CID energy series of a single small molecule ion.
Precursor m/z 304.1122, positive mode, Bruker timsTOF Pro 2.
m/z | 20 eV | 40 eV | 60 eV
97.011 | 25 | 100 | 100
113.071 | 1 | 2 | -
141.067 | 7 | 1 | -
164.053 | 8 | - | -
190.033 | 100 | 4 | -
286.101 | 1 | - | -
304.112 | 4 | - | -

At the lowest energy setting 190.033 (C10H8NOS+) is the base peak; at the highest, 97.011 (C5H5S+) is.
1. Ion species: [M+H]+
2. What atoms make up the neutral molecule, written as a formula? C15H17N3O2S
3. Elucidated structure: O=C(NC1CCCNC1=O)c1cccn1Cc1cccs1
4. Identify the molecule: N-(2-oxopiperidin-3-yl)-1-[(thiophen-2-yl)methyl]-1H-pyrrole-2-carboxamide
